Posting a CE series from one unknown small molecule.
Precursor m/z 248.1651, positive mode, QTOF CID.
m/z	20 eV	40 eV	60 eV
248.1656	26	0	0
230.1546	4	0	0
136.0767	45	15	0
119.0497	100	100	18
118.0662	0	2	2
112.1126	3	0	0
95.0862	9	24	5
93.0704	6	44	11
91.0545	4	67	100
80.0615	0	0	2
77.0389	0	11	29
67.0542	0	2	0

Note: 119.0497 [C8H7O+] is the top peak at low CE, replaced by 91.0545 [C7H7+] once the energy is high.
Which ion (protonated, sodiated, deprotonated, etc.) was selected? [M+H]+. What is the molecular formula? C15H21NO2. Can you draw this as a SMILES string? Cc1ccc(C(=O)NC2CCC(CO)CC2)cc1.
